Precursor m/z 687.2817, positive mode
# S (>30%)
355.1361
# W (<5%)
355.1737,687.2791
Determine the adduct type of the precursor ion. [2M+Na]+
Assigned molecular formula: C14H19F3N4O2
Instrument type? Bruker timsTOF Pro 2
Energy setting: 20 eV
CCS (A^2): 260.6
